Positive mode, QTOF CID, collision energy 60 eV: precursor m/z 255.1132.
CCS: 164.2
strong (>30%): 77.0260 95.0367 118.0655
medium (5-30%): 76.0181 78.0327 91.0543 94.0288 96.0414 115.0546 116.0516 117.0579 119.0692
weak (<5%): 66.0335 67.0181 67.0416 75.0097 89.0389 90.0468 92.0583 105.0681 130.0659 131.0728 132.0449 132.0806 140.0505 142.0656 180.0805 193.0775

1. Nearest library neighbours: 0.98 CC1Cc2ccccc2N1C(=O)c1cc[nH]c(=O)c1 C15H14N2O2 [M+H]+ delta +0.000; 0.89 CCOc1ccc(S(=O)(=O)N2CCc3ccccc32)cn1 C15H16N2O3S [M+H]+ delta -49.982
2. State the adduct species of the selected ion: [M+H]+
3. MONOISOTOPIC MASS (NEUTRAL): 254.1055
4. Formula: C15H14N2O2
5. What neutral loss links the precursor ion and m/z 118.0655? C7H7NO2
6. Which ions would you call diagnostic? 91.0543 = benzyl/tropylium
7. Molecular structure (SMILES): CC1CN(C(=O)c2cc[nH]c(=O)c2)c2ccccc21
8. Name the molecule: 4-(3-methyl-2,3-dihydro-1H-indole-1-carbonyl)-1,2-dihydropyridin-2-one
